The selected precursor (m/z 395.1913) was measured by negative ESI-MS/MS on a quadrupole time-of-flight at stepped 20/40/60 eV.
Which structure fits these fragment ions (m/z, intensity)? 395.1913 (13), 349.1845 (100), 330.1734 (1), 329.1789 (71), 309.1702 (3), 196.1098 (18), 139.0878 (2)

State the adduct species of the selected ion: [M+HCOO]-. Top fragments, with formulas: 349.1845 C15H24F3N4O2-, 329.1789 C15H23F2N4O2-. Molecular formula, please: C15H25F3N4O2. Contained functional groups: amide; tertiary amine; urea; piperidine; trifluoromethyl. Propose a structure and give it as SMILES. CNC(=O)CN1CCC(NC(=O)N2CCCC(C(F)(F)F)C2)CC1.
